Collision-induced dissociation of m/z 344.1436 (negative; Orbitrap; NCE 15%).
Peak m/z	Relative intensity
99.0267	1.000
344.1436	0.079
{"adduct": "[M-H]-", "candidate_formulas": "C18H23N3O2S (-0.6 ppm), C26H19N (-2.5 ppm), C11H23N9S2 (-2.6 ppm), C12H26Cl2FN5O (+3.0 ppm), C11H20FN9OS (+3.8 ppm); 28 CHNOPSFCl formulas within 5 ppm", "formula": "C18H23N3O2S", "smiles": "CCCc1nnsc1C(=O)NCC1(c2ccccc2)CCOCC1"}
